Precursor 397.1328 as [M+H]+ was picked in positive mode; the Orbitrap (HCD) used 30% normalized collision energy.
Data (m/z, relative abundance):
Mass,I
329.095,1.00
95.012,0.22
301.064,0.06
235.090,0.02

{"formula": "C20H20N4O3S", "groups": "amide; benzene ring; furan; imidazole; thiazole", "smiles": "CCOc1ccc2nc(N(CCCn3ccnc3)C(=O)c3ccco3)sc2c1"}
